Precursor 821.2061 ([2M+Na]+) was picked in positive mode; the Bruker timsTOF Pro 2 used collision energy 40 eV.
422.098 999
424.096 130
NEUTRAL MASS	399.1075
FORMULA	C20H21N3O2S2
